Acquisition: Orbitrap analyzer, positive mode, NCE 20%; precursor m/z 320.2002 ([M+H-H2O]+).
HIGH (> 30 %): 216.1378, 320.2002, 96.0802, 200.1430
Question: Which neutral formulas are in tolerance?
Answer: C17H28ClN5 (+0.5 ppm), C22H27NO2 (-2.0 ppm), C16H33Cl2N3 (-4.9 ppm); 14 CHNOPSFCl formulas within 5 ppm
Question: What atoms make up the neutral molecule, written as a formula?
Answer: C22H27NO2
Question: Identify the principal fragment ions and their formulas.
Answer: 216.1378 C14H18NO+, 200.1430 C14H18N+, 96.0802 C6H10N+
Question: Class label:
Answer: Organooxygen compounds / Carbonyl compounds
Question: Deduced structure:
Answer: CN1C(CC(=O)c2ccccc2)CCCC1CC(O)c1ccccc1
Question: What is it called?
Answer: lobeline
Question: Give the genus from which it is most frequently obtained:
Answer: Lobelia
